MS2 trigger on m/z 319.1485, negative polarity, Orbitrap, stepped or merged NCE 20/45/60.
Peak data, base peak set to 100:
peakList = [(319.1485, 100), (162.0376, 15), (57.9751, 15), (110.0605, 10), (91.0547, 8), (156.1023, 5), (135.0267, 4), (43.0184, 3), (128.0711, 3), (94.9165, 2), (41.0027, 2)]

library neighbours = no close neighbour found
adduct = [M-H]-
candidate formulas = C17H24N2O2S (-0.2 ppm), C15H18F2N6 (-1.0 ppm), C16H26ClFO3 (+1.0 ppm); 15 CHNOPSFCl formulas within 5 ppm
formula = C17H24N2O2S
precursor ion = C17H23N2O2S-
fragments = 162.0376 C9H8NS-; 156.1023 C8H14NO2-; 110.0605 C6H8NO-; 91.0547 C7H7-; 57.9751 CNS-
groups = ester; benzene ring; piperidine
smiles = CCOC(=O)C1CCN(C(=S)NCCc2ccccc2)CC1
name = ethyl 1-[(2-phenylethyl)carbamothioyl]piperidine-4-carboxylate
